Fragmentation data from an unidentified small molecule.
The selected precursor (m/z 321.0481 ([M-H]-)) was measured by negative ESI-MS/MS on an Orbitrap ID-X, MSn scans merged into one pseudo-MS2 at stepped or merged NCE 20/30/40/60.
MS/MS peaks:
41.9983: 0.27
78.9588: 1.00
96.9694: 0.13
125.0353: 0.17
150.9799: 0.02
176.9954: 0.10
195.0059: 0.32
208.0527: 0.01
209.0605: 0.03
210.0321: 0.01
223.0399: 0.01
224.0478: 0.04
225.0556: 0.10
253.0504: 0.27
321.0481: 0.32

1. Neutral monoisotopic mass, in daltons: 322.0566
2. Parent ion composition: C10H14N2O8P-
3. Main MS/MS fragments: 195.0059 C5H8O6P-, 78.9588 O3P-, 41.9983 CNO-
4. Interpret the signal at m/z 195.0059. C5H8O6P-
5. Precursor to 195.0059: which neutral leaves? C5H6N2O2
6. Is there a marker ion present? 96.9694 = dihydrogen phosphate; 78.9588 = metaphosphate; 41.9983 = cyanate
7. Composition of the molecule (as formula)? C10H15N2O8P
8. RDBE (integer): 5
9. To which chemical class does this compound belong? Pyrimidine nucleotides
10. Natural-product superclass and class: Carbohydrates / Nucleosides
11. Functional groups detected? alcohol; phosphate; pyrimidine
12. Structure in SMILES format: Cc1cn(C2CC(O)C(COP(=O)(O)O)O2)c(=O)[nH]c1=O
13. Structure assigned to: 5'-Thymidylic acid
